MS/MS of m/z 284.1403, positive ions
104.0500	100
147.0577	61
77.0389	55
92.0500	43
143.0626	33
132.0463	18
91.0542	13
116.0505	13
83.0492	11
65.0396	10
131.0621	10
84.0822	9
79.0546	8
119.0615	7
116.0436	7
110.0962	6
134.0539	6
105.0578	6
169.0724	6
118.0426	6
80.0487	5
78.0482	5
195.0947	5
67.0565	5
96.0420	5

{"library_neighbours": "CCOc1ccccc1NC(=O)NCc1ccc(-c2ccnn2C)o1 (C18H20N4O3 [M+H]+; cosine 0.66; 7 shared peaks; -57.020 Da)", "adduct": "[M+H]+", "formula": "C16H17N3O2", "fragments": "147.0577 C8H7N2O+; 143.0626 C9H7N2+; 131.0621 C8H7N2+; 104.0500 C7H6N+; 92.0500 C6H6N+; 84.0822 C5H10N+; 83.0492 C5H7O+; 77.0389 C6H5+", "groups": "amide, benzene ring", "smiles": "C=CCN(CC=C)C(=O)Cn1ncc(=O)c2ccccc21", "instrument": "Bruker timsTOF Pro 2", "collision_energy": "60 eV", "ccs": "165.6"}
